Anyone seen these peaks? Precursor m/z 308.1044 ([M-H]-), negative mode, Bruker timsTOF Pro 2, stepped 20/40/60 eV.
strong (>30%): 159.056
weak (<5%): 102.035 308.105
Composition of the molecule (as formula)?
C17H15N3O3
What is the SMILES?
COc1ccc(NC(=O)Cc2n[nH]c(=O)c3ccccc23)cc1
